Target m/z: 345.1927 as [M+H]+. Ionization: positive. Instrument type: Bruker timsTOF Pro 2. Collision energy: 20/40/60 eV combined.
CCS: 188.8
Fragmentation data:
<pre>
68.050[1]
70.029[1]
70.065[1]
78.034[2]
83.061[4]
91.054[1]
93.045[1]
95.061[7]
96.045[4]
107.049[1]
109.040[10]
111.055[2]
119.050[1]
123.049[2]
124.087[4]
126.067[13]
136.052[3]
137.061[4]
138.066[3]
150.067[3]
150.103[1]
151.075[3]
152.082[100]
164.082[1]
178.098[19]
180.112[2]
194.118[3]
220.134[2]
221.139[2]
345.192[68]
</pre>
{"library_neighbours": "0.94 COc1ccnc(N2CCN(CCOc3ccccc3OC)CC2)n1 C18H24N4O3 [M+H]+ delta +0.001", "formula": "C18H24N4O3", "smiles": "COc1ccc(OCCN2CCN(c3nccc(OC)n3)CC2)cc1"}
